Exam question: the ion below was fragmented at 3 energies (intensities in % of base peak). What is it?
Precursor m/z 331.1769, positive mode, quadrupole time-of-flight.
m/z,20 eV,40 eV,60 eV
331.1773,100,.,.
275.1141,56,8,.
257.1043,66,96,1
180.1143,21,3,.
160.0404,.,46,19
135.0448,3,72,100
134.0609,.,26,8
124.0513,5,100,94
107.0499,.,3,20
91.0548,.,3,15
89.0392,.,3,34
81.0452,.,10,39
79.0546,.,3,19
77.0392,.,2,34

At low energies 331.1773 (C17H23N4O3+) dominates the spectrum; 135.0448 (C8H7O2+) does so at high energies.
{"adduct": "[M+H]+", "fragments": "275.1141 C13H15N4O3+; 257.1043 C13H13N4O2+; 180.1143 C9H14N3O+; 160.0404 C9H6NO2+; 135.0448 C8H7O2+; 134.0609 C8H8NO+; 124.0513 C5H6N3O+; 107.0499 C7H7O+", "formula": "C17H22N4O3", "smiles": "CCC(C)n1ncc(NC(=O)NCc2cccc(C(=O)O)c2)c1C"}
